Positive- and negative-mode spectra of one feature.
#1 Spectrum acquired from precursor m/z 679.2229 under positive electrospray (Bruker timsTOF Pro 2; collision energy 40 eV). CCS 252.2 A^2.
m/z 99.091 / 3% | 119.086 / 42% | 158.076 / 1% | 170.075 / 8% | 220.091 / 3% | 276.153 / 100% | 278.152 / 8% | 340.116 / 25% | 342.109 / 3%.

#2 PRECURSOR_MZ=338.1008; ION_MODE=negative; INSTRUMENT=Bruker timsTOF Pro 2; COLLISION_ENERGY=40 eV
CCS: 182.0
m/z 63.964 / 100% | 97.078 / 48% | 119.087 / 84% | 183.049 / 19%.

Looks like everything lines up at 339.1078 from 679.2229 as [2M+H]+, 339.1081 from 338.1008 as [M-H]- neutral.
1. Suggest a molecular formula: C15H21N3O2S2
2. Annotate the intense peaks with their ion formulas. from the [2M+H]+ precursor, 119.086 C9H11+
3. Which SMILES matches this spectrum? Cc1cccc(C)c1CS(=O)(=O)c1nnc(NCC(C)C)s1
